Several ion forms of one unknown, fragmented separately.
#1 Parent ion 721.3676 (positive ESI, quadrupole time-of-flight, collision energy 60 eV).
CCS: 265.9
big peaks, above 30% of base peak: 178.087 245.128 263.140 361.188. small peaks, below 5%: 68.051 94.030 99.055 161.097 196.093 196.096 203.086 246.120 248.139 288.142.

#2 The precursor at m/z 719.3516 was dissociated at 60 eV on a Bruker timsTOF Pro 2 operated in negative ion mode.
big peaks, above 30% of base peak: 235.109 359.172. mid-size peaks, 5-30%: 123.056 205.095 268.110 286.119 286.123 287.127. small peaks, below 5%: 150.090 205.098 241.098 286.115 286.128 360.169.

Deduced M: 360.1802 from 721.3676 as [2M+H]+; 360.1794 from 719.3516 as [2M-H]-.
What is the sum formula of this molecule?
C18H24N4O4
Give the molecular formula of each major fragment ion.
from the [2M-H]- precursor, 359.172 C18H23N4O4-, 286.119 C15H16N3O3-, 268.110 C15H14N3O2-, 235.109 C12H15N2O3-, 123.056 C6H7N2O-
Q: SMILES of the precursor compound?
CCc1nnc(C2CC(O)CN2C(=O)c2cc(O)nc(CC(C)C)c2)o1
